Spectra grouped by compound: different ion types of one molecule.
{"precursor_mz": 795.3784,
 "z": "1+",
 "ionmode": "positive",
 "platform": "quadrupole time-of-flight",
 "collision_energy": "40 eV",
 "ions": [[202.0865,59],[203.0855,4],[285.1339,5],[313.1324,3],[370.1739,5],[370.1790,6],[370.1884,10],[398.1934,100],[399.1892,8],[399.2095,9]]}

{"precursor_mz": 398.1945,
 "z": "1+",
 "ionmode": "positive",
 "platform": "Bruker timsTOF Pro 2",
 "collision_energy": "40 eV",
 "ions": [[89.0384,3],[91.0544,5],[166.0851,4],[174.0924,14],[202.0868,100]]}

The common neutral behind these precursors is 397.1856 from 795.3784 as [2M+H]+, 397.1872 from 398.1945 as [M+H]+.
1. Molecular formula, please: C19H23N7O3
2. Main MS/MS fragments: from the [2M+H]+ precursor, 398.1934 C19H24N7O3+, 202.0865 C12H12NO2+
3. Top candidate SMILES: N1(C(=O)Cn2cnnn2)CCN(C(=O)c2ccc(CN3CCCC3=O)cc2)CC1
